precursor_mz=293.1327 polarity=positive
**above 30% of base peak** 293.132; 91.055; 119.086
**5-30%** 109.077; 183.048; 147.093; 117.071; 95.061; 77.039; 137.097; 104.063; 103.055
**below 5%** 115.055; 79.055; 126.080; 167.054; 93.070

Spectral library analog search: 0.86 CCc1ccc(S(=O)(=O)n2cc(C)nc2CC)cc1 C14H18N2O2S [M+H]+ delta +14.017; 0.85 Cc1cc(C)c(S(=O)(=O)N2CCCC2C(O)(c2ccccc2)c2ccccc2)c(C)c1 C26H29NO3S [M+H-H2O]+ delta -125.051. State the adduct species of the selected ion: [M+H]+. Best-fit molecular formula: C15H20N2O2S. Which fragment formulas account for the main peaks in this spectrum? 183.048 C9H11O2S+; 119.086 C9H11+; 117.071 C9H9+; 109.077 C6H9N2+; 91.055 C7H7+. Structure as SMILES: CCc1nc(C)cn1S(=O)(=O)c1ccc(C(C)C)cc1. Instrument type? Bruker timsTOF Pro 2. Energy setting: 20/40/60 eV combined. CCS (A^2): 169.4.
